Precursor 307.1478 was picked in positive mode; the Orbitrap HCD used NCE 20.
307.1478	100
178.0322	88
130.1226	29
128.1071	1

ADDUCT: [M+H]+
CANDIDATE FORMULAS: C10H21F3N2O5 (+0.9 ppm), C16H22N2O2S (+1.1 ppm), C24H18 (-1.1 ppm), C14H27O3PS (-4.3 ppm); 16 CHNOPSFCl formulas within 5 ppm
FORMULA: C16H22N2O2S
GROUPS: alcohol, tertiary amine, piperidine, thiophene
SMILES: Cc1oc(-c2cccs2)nc1CN1CCCC(CCO)C1
